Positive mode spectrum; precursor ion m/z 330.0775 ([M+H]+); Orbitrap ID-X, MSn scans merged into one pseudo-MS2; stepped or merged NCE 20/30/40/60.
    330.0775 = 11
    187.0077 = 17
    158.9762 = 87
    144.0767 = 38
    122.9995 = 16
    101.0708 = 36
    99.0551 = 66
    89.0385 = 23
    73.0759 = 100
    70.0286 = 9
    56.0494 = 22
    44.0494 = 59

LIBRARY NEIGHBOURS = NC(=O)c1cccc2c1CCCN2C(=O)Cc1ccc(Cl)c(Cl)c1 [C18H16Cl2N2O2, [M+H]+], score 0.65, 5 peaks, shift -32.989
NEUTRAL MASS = 329.0698
FORMULA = C14H17Cl2N3O2
FRAGMENTS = 158.9762 C7H5Cl2+, 144.0767 C5H10N3O2+, 101.0708 C4H9N2O+, 99.0551 C4H7N2O+, 89.0385 C7H5+, 73.0759 C3H9N2+, 56.0494 C3H6N+, 44.0494 C2H6N+
SMILES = CC(Cc1ccc(Cl)cc1Cl)NC(=O)N1CCNC(=O)C1
